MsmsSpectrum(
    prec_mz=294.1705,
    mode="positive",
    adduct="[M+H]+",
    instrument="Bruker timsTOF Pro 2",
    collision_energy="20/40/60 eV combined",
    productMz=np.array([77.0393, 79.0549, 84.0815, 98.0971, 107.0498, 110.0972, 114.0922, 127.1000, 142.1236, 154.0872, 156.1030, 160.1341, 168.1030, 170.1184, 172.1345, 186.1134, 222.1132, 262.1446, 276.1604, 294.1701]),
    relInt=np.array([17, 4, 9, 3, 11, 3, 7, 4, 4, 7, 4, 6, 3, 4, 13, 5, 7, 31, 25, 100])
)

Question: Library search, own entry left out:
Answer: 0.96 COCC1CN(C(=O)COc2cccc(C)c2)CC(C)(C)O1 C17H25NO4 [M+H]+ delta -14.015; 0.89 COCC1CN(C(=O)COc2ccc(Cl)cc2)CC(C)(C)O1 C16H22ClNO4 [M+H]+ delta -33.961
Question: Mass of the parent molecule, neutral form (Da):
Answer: 293.1627
Question: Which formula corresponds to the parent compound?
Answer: C16H23NO4
Question: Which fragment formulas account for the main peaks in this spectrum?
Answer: 276.1604 C16H22NO3+; 262.1446 C15H20NO3+; 222.1132 C12H16NO3+; 172.1345 C9H18NO2+; 154.0872 C8H12NO2+; 107.0498 C7H7O+; 84.0815 C5H10N+; 77.0393 C6H5+
Question: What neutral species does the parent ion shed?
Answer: H2O (water) to 276.1604, CH4O (methanol) to 262.1446
Question: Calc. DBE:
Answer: 6
Question: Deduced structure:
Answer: COCC1CN(C(=O)COc2ccccc2)CC(C)(C)O1
